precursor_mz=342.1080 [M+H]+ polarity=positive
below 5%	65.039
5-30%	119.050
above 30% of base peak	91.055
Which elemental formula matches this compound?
C18H16FN3OS
Write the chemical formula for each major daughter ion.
119.050 C8H7O+; 91.055 C7H7+
Which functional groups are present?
amide, benzene ring, imidazole, aryl fluoride
Canonical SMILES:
Cc1ccccc1C(=O)Nc1cc(F)ccc1Sc1nccn1C
What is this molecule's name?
N-{5-fluoro-2-[(1-methyl-1H-imidazol-2-yl)sulfanyl]phenyl}-2-methylbenzamide
Which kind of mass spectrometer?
Bruker timsTOF Pro 2
CE:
60 eV
Collision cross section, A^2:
177.6
